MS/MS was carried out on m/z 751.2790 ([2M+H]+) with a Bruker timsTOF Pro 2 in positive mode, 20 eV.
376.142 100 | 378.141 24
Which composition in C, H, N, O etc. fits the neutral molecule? C19H22ClN3O3
